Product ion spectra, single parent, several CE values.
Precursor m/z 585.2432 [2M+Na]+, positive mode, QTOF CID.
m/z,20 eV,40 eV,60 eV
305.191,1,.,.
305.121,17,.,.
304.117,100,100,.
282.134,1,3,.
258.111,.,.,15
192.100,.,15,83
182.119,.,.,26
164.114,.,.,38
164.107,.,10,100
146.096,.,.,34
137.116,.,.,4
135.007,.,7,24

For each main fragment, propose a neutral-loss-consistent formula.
258.111 C13H17NNaO3+; 192.100 C9H15NNaO2+; 182.119 C10H16NO2+; 164.107 C10H14NO+; 146.096 C10H12N+; 135.007 C7H3O3+
Candidate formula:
C14H19NO5
Assigned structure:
CCOC1CC(NC(=O)c2ccco2)(C(=O)O)C1(C)C
